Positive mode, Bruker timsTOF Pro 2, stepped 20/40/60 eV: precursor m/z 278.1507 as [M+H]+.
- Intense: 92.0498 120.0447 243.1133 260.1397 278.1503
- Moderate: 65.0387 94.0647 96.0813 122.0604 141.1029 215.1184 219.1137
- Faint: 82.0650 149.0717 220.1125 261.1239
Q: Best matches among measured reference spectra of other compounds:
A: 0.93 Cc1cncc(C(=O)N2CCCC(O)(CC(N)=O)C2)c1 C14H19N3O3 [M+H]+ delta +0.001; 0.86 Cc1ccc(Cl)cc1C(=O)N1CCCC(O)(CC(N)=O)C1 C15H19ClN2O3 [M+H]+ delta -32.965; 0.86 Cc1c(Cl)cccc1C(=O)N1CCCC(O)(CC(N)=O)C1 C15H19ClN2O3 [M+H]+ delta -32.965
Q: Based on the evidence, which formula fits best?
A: C14H19N3O3
Q: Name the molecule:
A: 2-[3-hydroxy-1-(6-methylpyridine-3-carbonyl)piperidin-3-yl]acetamide
Q: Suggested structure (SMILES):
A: O=C(c1ccc(C)nc1)N1CCCC(O)(CC(N)=O)C1
